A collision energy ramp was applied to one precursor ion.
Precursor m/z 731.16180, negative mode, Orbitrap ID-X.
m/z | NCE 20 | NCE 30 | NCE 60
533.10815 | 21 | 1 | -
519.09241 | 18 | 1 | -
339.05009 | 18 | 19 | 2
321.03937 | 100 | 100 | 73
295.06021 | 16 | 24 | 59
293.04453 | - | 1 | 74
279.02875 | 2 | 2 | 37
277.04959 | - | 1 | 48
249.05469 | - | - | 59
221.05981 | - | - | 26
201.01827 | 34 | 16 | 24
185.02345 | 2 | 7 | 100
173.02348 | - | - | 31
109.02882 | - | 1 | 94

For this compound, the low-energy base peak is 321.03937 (C18H9O6-) and the high-energy base peak is 185.02345 (C11H5O3-).
1. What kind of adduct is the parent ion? [M-H]-
2. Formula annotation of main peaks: 533.10815 C28H21O11-; 519.09241 C27H19O11-; 339.05009 C18H11O7-; 321.03937 C18H9O6-; 295.06021 C17H11O5-; 293.04453 C17H9O5-; 279.02875 C16H7O5-; 277.04959 C17H9O4-
3. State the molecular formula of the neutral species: C37H32O16
4. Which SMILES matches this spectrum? COC(=O)C(Cc1ccc(O)c(O)c1)OC(=O)C=Cc1ccc(O)c2c1C(C(=O)OC(Cc1ccc(O)c(O)c1)C(=O)O)C(c1ccc(O)c(O)c1)O2
5. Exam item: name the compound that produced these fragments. 9'-Methyl lithospermate B
